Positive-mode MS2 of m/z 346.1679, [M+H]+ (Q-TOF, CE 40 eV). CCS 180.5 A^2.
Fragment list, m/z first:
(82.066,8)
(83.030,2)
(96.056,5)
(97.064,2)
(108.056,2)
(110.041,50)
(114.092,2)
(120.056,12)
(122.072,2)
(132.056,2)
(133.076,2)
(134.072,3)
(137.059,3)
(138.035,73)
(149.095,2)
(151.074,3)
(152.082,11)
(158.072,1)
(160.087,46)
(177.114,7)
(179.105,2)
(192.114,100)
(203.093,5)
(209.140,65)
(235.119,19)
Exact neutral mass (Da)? 345.1601. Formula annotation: C17H20FN5O2. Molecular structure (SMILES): COC1CC(CNC(=O)Cc2ncccc2F)N(c2ccncn2)C1. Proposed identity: 2-(3-fluoropyridin-2-yl)-N-{[(2R,4R)-4-methoxy-1-(pyrimidin-4-yl)pyrrolidin-2-yl]methyl}acetamide.
